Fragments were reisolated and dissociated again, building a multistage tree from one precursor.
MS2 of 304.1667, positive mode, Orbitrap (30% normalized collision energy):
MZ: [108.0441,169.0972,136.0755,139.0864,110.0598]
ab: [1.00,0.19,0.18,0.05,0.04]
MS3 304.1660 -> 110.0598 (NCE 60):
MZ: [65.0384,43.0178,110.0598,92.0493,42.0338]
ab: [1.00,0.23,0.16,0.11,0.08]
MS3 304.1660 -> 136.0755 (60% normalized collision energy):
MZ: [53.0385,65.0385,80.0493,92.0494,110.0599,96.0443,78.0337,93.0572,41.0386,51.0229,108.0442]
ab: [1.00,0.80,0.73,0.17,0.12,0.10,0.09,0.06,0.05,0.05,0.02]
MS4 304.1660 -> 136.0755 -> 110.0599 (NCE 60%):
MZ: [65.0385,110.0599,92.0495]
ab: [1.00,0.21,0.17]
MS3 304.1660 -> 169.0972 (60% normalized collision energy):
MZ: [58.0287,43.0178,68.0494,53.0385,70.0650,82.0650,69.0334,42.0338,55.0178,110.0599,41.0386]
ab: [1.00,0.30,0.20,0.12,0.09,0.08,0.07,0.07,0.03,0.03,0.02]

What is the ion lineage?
C16H22N3O3+ -(C10H14N2O2)-> C6H8NO+
C16H22N3O3+ -(C8H12N2O2)-> C8H10NO+ -(C2H2)-> C6H8NO+
C16H22N3O3+ -(C8H9NO)-> C8H13N2O2+
Question: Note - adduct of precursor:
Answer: [M+H]+
Question: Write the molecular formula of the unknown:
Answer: C16H21N3O3
Question: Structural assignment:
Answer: CCOc1ncccc1CN(C)C(=O)Cc1c(C)noc1C
Question: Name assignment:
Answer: 2-(3,5-DIMETHYL-1,2-OXAZOL-4-YL)-N-[(2-ETHOXYPYRIDIN-3-YL)METHYL]-N-METHYLACETAMIDE
